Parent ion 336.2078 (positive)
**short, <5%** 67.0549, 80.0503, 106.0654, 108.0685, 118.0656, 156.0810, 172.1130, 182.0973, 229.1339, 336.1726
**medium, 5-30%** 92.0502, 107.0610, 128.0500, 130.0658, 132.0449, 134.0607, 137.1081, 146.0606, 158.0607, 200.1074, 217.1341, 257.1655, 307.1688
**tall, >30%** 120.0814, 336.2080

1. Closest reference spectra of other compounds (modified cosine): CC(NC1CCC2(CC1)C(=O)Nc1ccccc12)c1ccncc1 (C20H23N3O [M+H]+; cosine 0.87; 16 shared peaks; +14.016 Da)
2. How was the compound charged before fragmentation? [M+H]+
3. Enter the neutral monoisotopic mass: 335.1998
4. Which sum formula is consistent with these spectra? C21H25N3O
5. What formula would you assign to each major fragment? 200.1074 C13H14NO+, 120.0814 C8H10N+, 92.0502 C6H6N+
6. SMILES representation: CCC(NC1CCC2(CC1)C(=O)Nc1ccccc12)c1ccncc1
7. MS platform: Bruker timsTOF Pro 2
8. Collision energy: stepped 20/40/60 eV
9. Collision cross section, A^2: 183.2
